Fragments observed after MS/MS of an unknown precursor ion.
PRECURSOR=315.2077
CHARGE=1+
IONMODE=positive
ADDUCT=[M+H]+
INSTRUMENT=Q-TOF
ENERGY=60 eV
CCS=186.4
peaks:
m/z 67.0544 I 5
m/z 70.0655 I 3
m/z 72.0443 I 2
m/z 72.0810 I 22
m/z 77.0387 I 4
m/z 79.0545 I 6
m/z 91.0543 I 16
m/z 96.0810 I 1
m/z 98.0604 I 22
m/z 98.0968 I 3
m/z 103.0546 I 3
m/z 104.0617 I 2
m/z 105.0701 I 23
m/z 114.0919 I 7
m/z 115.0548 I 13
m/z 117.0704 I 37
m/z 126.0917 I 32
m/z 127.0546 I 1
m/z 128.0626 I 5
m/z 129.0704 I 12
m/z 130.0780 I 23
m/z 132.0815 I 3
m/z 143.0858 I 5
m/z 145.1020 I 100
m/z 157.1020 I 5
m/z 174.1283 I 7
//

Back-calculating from [M+H]+, 315.2077 - 1.0073 yields a neutral mass of 314.2004 Da.
Candidate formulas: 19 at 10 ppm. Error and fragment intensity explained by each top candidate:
C12H26N8S +1.0 ppm, 71%
C19H26N2O2 +3.2 ppm, 99%
C12H23FN8O +8.1 ppm, 89%
C14H24F2N6 -8.4 ppm, 73%
C24H26 -9.6 ppm, 71%
Top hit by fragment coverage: C19H26N2O2 [+3.2 ppm, RDBE 8]
Formulas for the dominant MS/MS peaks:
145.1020 C11H13+, loss of C8H14N2O2
130.0780 C10H10+, loss of C9H17N2O2
126.0917 C7H12NO+, loss of C12H15NO
117.0704 C9H9+, loss of C10H18N2O2
115.0548 C9H7+, loss of C10H20N2O2
105.0701 C8H9+, loss of C11H18N2O2
98.0604 C5H8NO+, loss of C14H19NO
91.0543 C7H7+, loss of C12H20N2O2; benzyl/tropylium
72.0810 C4H10N+, loss of C15H17NO2
These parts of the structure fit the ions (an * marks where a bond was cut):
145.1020 *Cc1ccc2c(c1)CCCC2
130.0780 *c1ccc2c(c1)CCCC2
126.0917 *CCC(=O)N1CCCC1
98.0604 *C(=O)N1CCCC1
All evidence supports C19H26N2O2 with the connectivity O=C(Cc1ccc2c(c1)CCCC2)NCCC(=O)N1CCCC1.
